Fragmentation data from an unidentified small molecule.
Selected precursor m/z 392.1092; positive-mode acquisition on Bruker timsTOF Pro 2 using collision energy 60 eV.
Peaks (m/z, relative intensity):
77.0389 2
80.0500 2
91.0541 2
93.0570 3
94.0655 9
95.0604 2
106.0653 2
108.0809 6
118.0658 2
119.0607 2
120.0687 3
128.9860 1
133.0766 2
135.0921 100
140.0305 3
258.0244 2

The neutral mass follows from [M+H]+ as 392.1092 - 1.0073 = 391.1019 Da.
formula_candidates=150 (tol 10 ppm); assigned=C18H16ClF2N5O; error=+2.0 ppm; rdbe=12
MS2 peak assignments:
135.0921 C8H11N2+, loss of C10H6ClF2N3O
108.0809 C7H10N+, loss of C11H7ClF2N4O
94.0655 C6H8N+, loss of C12H9ClF2N4O
Annotation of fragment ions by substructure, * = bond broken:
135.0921 *C1CCCc2c1cnn2C
ID: Cn1ncc2c1CCCC2Nc1cnn(-c2ccc(F)cc2F)c(=O)c1Cl  FORMULA: C18H16ClF2N5O
